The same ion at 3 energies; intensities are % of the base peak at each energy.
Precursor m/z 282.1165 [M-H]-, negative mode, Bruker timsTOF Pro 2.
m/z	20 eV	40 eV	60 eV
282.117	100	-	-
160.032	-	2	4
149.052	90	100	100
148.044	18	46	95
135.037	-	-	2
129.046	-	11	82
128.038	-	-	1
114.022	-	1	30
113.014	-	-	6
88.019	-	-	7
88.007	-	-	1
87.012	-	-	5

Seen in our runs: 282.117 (C15H13FN5-) tops the low-energy scan, 149.052 (C8H6FN2-) tops the high-energy scan.
What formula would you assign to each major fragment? 149.052 C8H6FN2-; 148.044 C8H5FN2-; 129.046 C8H5N2-. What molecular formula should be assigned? C15H14FN5. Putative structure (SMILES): Fc1cccc2[nH]c(CN3CCc4cncnc4C3)nc12.
